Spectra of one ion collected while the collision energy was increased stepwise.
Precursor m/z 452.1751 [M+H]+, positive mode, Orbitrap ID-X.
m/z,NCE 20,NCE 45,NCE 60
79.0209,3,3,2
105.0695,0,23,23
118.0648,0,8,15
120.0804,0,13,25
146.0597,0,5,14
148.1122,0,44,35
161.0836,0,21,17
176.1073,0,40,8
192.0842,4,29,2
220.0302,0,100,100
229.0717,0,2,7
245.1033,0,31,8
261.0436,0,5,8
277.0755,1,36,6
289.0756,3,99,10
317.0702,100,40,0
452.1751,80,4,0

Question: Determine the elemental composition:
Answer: C23H25N5O3S
Question: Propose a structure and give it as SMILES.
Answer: CCN(C(=O)CSc1nc2cc(OC)c(OC)cc2c2nc(C)nn12)c1cccc(C)c1
